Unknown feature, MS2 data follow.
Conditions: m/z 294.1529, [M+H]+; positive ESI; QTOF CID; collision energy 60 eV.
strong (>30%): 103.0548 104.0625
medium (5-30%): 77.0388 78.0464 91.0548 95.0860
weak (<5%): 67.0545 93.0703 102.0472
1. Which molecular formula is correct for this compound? C16H23NO2S
2. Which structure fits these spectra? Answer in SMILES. CS(=O)(=O)Cc1ccc(CNC2CC3CCC2C3)cc1
